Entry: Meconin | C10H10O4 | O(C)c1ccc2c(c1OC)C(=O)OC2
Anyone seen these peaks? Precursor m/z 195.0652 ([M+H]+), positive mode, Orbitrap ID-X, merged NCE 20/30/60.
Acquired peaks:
77.038 6 C6H5+
78.046 11 C6H6+
79.054 14 C6H7+
95.049 23 C6H7O+
105.033 16 C7H5O+
134.036 11 C8H6O2+
135.044 6 C8H7O2+
151.039 18 C8H7O3+
162.031 21 C9H6O3+
179.034 8 C9H7O4+
180.042 57 C9H8O4+
195.065 100 C10H11O4+
